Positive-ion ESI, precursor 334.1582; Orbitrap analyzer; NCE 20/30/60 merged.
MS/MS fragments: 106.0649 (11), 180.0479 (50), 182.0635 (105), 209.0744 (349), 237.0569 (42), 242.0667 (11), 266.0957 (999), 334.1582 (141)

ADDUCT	[M+H]+
FORMULA	C17H23N3O2S
RDBE	8
GROUPS	thioether, pyridine, pyrimidine
SMILES	c1nc2c(c(SC3CCCC3)c1CCC)c(=O)n(C)c(=O)n2C
